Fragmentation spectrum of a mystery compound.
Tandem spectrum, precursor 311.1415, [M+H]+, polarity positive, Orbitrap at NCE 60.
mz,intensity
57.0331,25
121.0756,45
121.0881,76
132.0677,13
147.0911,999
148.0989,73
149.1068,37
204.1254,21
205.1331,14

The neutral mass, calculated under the [M+H]+ assumption, is 311.1415 - 1.0073 = 310.1342 Da.
18 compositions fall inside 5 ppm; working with C15H22N2O3S (-2.9 ppm; RDBE 6).
Consistent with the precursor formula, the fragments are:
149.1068 C9H13N2+, loss of C6H10O3S
148.0989 C9H12N2+, loss of C6H11O3S
147.0911 C9H11N2+, loss of C6H12O3S
121.0881 C8H11N+, loss of C7H12NO3S
Bond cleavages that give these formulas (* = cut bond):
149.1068 *Nc1ccc2c(c1)CCCN2*
148.0989 *Nc1ccc2c(c1)CCCN2*
147.0911 *Nc1ccc2c(c1)CCCN2*
With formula C15H22N2O3S, the structure that explains the spectrum is C(=O)(CC)N1CCCc2cc(NS(=O)(=O)C(C)C)ccc21.
